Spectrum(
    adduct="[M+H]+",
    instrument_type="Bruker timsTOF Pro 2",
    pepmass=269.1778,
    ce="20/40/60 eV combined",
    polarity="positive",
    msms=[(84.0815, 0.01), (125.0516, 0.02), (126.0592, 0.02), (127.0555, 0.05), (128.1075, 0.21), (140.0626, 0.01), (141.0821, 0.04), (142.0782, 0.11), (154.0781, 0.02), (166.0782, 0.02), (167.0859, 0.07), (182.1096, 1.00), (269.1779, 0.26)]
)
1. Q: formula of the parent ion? C13H22FN4O+
2. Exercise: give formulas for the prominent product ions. 182.1096 C9H13FN3+, 142.0782 C6H9FN3+, 128.1075 C7H14NO+
3. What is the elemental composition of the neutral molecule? C13H21FN4O
4. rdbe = 5
5. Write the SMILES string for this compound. CCc1ncnc(NC(C)CN2CCOCC2)c1F
